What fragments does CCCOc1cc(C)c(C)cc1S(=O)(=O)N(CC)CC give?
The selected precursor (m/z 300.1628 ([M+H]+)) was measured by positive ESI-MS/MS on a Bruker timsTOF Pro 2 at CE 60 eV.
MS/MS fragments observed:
STRONG [over 30%]: 77.039 [C6H5+], 91.054 [C7H7+], 92.062 [C7H8+]
MEDIUM [5 to 30%]: 79.054, 81.070, 97.011, 105.070 [C8H9+], 107.049, 109.065, 125.042 [C7H9S+], 141.037 [C7H9OS+], 165.038 [C9H9OS+]
WEAK [up to 5%]: 103.054 [C8H7+], 121.065 [C8H9O+], 123.027 [C7H7S+], 124.034 [C7H8S+], 137.060, 147.027
